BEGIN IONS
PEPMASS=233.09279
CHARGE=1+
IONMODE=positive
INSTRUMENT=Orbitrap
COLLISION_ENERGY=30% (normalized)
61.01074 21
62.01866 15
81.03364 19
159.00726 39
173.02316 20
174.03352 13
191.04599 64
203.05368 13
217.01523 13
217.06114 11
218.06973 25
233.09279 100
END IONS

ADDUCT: [M+H]+
CANDIDATE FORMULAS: C12H12N2O3 (+3.1 ppm), C10H14F2N2S (+4.0 ppm), C11H17ClO3 (-4.8 ppm); 6 CHNOPSFCl formulas within 5 ppm
FORMULA: C12H12N2O3
SMILES: CC(C)n1nc(C(=O)O)c2ccccc2c1=O
